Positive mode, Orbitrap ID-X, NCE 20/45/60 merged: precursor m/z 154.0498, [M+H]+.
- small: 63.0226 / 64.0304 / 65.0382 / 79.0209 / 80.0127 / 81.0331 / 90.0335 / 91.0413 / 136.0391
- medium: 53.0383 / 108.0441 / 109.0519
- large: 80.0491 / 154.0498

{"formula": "C7H7NO3", "smiles": "O=C(O)Cc1ccc(=O)[nH]c1"}
